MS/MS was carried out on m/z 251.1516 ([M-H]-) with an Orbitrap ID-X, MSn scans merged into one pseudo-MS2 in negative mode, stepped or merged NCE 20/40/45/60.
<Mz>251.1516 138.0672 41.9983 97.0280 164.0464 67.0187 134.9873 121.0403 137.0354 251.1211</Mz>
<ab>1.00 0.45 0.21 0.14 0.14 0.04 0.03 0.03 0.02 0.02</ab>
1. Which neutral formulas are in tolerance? C12H20N4O2 (+1.0 ppm), C9H21FN4O3 (-3.5 ppm), C7H21ClN8 (+4.4 ppm)
2. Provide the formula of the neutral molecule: C12H20N4O2
3. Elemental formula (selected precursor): C12H19N4O2-
4. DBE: 5
5. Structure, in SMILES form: CC(C)CCNC(=O)C1CCn2c(n[nH]c2=O)C1
